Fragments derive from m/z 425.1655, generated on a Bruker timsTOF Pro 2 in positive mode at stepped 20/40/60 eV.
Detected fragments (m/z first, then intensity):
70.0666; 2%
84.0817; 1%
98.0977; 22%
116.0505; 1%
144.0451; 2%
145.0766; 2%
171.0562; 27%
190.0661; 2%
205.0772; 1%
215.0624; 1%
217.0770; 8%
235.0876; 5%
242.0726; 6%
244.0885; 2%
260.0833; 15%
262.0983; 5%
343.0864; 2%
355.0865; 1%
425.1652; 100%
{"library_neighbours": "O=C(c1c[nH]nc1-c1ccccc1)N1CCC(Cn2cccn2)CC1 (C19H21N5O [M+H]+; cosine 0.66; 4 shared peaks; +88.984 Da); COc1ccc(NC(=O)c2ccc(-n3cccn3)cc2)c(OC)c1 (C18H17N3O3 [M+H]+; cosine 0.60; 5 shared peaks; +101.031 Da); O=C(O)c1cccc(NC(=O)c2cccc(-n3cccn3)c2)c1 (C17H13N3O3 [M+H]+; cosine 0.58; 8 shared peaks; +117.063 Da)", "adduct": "[M+H]+", "candidate_formulas": "C12H31ClFN6O3PS (-1.5 ppm), C22H30ClO4P (+2.8 ppm), C22H24N4O3S (+3.1 ppm), C11H24ClF3N8O4 (+5.0 ppm); 193 CHNOPSFCl formulas within 10 ppm", "formula": "C22H24N4O3S", "fragments": "262.0983 C16H12N3O+, 260.0833 C16H10N3O+, 242.0726 C16H8N3+, 171.0562 C10H7N2O+, 98.0977 C6H12N+", "name": "N-[3-(azepane-1-sulfonyl)phenyl]-1-phenyl-1H-pyrazole-4-carboxamide", "smiles": "O=C(Nc1cccc(S(=O)(=O)N2CCCCCC2)c1)c1cnn(-c2ccccc2)c1"}
